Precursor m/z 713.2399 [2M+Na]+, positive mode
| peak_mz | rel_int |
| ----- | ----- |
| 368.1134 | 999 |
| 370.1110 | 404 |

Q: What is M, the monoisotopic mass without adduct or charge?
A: 345.1244
Q: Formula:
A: C18H20ClN3O2
Q: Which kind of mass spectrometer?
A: Bruker timsTOF Pro 2
Q: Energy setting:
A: 20 eV
Q: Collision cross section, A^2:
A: 247.1
